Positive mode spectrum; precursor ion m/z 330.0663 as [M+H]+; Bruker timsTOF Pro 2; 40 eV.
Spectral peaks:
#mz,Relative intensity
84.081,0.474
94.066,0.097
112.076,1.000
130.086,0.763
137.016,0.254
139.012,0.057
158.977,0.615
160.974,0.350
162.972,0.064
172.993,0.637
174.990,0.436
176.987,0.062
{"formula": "C15H17Cl2NO3", "smiles": "O=C(O)C1CCN(C(=O)CCc2ccc(Cl)cc2Cl)CC1"}
